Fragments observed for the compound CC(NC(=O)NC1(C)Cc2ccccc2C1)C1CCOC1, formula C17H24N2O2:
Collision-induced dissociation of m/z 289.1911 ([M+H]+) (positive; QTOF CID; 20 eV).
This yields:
above 30% of base peak at m/z 116.108 [C6H14NO+]	289.191 [C17H25N2O2+].
5-30% at m/z 99.081 [C6H11O+]	131.086 [C10H11+]	159.113 [C7H15N2O2+].
below 5% at m/z 81.070 [C6H9+]	148.112 [C10H14N+].
Collision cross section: 164.6
